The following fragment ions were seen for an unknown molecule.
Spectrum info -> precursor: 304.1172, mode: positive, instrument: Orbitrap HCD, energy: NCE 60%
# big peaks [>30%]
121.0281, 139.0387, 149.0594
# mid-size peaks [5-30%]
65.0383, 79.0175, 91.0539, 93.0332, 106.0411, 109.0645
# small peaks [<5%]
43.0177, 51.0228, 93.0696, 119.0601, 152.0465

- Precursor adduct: [M+H]+
- Neutral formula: C16H17NO5
- Please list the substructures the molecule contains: carboxylic acid; amide; methoxy; benzene ring; furan
- Connectivity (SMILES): COc1ccc(C)cc1C(=O)NCc1cc(C(=O)O)c(C)o1
